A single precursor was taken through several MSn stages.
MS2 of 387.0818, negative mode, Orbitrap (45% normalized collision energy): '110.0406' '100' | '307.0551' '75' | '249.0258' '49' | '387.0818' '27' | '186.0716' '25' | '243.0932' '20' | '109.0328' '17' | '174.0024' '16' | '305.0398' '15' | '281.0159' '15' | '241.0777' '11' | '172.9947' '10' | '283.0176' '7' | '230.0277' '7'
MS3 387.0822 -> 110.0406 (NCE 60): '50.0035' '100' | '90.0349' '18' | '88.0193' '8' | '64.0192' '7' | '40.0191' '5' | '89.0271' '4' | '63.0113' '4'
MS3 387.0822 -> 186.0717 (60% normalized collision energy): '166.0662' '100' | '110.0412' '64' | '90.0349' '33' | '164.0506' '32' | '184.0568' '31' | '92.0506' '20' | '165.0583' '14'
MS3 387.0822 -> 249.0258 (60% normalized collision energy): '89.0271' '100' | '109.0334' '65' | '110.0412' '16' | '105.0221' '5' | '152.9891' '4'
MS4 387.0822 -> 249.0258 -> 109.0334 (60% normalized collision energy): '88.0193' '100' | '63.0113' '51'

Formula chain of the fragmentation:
C19H16FN2O4S- -(C13H11NO4S)-> C6H5FN-
Q: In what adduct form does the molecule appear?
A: [M-H]-
Q: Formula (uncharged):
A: C19H17FN2O4S
Q: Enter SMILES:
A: CN(Cc1ccco1)C(=O)c1cccc(S(=O)(=O)Nc2ccccc2F)c1
